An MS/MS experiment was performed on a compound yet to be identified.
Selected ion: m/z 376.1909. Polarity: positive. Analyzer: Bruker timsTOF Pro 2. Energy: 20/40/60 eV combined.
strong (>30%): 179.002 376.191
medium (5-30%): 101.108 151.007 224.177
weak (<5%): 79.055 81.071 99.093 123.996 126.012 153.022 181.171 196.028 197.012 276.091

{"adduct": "[M+H]+", "formula": "C19H26ClN5O", "smiles": "C1CC(NC(=O)c2ncc3cc(Cl)ccn23)CCC1N1CCN(C)CC1"}
